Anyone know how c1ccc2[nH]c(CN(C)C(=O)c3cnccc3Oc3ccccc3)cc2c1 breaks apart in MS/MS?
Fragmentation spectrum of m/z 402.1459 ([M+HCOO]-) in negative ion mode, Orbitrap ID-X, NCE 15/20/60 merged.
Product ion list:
44.9978:6 93.0343:100 94.0293:3 106.0657:11 170.0605:5 227.0825:4 356.1401:5
